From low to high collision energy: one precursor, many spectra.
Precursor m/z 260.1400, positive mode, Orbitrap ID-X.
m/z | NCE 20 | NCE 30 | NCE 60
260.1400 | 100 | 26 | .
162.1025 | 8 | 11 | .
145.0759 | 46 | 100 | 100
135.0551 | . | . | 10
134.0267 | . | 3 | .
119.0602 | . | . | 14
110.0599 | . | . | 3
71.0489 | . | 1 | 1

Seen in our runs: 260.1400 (C14H18N3O2+) tops the low-energy scan, 145.0759 (C9H9N2+) tops the high-energy scan.
adduct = [M+H]+
formula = C14H17N3O2
smiles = c1cc(C)n2cc(CNC(=O)C3CCOC3)nc2c1
